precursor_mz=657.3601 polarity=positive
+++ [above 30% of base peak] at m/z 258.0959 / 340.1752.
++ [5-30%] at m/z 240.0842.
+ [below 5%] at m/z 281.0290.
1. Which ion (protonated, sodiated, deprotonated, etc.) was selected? [2M+Na]+
2. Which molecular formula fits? C16H23N5O2
3. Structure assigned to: N-(2-cyclohexyl-1,5-dimethyl-3-oxo-2,3-dihydro-1H-pyrazol-4-yl)-1-methyl-1H-pyrazole-3-carboxamide
4. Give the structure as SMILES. c1(C)c(NC(=O)c2ccn(C)n2)c(=O)n(C2CCCCC2)n1C
5. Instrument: Bruker timsTOF Pro 2
6. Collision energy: 60 eV
7. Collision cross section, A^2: 263.1
